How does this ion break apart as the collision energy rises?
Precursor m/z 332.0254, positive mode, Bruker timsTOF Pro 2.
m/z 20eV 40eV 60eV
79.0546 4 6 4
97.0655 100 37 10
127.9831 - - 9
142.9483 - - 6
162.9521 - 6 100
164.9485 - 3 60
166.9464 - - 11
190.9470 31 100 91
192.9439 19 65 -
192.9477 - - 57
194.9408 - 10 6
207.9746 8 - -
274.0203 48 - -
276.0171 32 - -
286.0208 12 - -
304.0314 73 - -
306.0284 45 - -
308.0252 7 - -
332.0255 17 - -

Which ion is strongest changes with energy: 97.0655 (C6H9O+) at the low end, 162.9521 (C6H2Cl2F+) at the high end.
ADDUCT: [M+H-NH3]+
FRAGMENTS: 304.0314 C13H13Cl2FNO2+, 286.0208 C13H11Cl2FNO+, 274.0203 C12H11Cl2FNO+, 190.9470 C7H2Cl2FO+, 162.9521 C6H2Cl2F+, 97.0655 C6H9O+
FORMULA: C14H15Cl2FN2O3
SMILES: NC(=O)C1(CNC(=O)c2cc(F)c(Cl)cc2Cl)CCOCC1
